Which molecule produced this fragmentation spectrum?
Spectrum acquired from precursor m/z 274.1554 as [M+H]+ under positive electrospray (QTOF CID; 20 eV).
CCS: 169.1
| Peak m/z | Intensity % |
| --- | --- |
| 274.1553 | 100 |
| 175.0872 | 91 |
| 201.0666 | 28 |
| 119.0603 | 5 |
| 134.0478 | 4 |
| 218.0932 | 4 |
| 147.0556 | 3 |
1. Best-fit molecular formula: C15H19N3O2
2. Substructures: amide, benzene ring, imidazole
3. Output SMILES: CC(C)CNC(=O)c1ccc2[nH]c(=O)n(C3CC3)c2c1
